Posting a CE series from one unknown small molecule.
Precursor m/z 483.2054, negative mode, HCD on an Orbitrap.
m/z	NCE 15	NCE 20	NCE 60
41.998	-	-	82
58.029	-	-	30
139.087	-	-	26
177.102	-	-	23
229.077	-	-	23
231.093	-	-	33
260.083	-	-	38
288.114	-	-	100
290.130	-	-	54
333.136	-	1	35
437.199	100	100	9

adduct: [M+HCOO]-
formula: C24H27FN4O3
smiles: O=C(CN1CCC2(CC1)NC(=O)N(Cc1ccc(F)cc1)C2=O)NCCc1ccccc1
